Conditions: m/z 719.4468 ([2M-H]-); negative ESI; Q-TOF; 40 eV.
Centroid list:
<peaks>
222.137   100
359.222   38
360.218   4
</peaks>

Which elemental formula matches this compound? C18H28N6O2. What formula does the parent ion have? C36H55N12O4-. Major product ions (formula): 222.137 C10H16N5O-. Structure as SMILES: CN(Cc1cc(=O)[nH]c(N)n1)C1CCN(C(=O)NC(C2CC2)C2CC2)C1.
